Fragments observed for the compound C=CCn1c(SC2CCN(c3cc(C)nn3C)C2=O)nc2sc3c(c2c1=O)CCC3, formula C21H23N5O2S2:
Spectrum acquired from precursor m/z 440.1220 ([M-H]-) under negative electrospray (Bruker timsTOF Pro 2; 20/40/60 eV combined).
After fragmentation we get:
440.1217 <100>; 368.1186 <60>; 366.1029 <6>; 257.0756 <10>; 231.0602 <18>; 229.0441 <15>; 208.0551 <41>; 191.0285 <15>
